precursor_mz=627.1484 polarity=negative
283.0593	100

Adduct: [M+Cl]-
Formula: C28H32O14
Class: Isoflavonoids / Isoflavonoid O-glycosides
Smiles: COc1ccc(-c2coc3cc(OC4OC(COC5OC(C)C(O)C(O)C5O)C(O)C(O)C4O)cc(O)c3c2=O)cc1
Instrument: Orbitrap ID-X
Collision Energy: NCE 30%
